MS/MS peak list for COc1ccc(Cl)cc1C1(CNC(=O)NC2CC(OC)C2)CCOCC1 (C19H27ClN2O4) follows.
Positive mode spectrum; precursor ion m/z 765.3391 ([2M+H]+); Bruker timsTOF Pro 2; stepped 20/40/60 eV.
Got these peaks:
85.0666 : 3 = C5H9O+; 102.0902 : 3 = C5H12NO+; 114.0929 : 3 = C6H12NO+; 193.0407 : 7 = C11H10ClO+; 209.0740 : 3 = C12H14ClO+; 221.0716 : 13; 239.0785 : 2; 239.0855 : 10; 256.1098 : 5 = C13H19ClNO2+; 383.1728 : 100 = C19H28ClN2O4+
Collision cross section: 275.2
